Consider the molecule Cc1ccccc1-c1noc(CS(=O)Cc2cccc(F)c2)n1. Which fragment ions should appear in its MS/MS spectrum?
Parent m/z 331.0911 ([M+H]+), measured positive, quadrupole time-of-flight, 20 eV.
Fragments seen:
109.0448[1.00] C7H6F+
118.0652[0.05]
133.0760[0.07] C8H9N2+
149.0711[0.65]
150.0548[0.05]
199.0224[0.16]
241.1138[0.09]
331.0914[0.12] C17H16FN2O2S+
CCS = 164.9
